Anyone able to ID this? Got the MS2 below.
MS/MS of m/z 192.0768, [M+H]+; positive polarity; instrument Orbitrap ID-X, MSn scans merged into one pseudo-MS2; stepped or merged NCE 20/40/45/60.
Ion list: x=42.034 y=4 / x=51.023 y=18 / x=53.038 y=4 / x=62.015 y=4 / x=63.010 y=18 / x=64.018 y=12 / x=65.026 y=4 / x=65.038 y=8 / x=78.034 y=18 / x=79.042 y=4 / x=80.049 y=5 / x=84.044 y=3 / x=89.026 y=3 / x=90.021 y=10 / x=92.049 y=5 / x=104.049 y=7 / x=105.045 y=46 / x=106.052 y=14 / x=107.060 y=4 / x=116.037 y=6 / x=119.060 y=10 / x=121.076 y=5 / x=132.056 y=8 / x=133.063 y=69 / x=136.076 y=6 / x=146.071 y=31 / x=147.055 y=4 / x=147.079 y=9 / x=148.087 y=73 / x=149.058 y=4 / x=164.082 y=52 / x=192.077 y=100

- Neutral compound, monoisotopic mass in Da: 191.0695
- Main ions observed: 164.082 C8H10N3O+, 148.087 C8H10N3+, 133.063 C7H7N3+
- Annotation, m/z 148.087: C8H10N3+
- Precursor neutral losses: CO (carbon monoxide) to 164.082, CO2 (carbon dioxide) to 148.087
- Top-ranked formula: C9H9N3O2
- Rings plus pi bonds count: 7
- What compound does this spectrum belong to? 1,6-dimethyl-1H-pyrazolo[3,4-b]pyridine-4-carboxylic acid
- Tentative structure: n1cc2c(C(=O)O)cc(C)nc2n1C
